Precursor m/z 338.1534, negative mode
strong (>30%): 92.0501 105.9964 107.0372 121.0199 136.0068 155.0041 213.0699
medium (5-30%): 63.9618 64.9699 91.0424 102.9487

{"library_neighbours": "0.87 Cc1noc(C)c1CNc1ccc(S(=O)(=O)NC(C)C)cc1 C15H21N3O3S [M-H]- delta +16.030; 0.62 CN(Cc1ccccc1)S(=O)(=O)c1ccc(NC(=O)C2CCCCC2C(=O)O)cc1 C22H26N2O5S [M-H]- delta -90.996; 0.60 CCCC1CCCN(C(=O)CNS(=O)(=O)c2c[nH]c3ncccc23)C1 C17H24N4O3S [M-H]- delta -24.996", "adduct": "[M-H]-", "candidate_formulas": "C11H26ClN7OS (-0.4 ppm), C15H27ClFNO4 (-1.7 ppm), C16H25N3O3S (-2.9 ppm); 22 CHNOPSFCl formulas within 5 ppm", "formula": "C16H25N3O3S", "precursor_ion": "C16H24N3O3S-", "fragments": "213.0699 C9H13N2O2S-, 155.0041 C6H5NO2S-, 107.0372 C6H5NO-, 105.9964 C2H4NO2S-, 92.0501 C6H6N-", "rdbe": "6", "smiles": "CC(C)NS(=O)(=O)c1ccc(NC(=O)NC2CCCCC2)cc1", "instrument": "Orbitrap ID-X", "collision_energy": "60% (normalized)"}
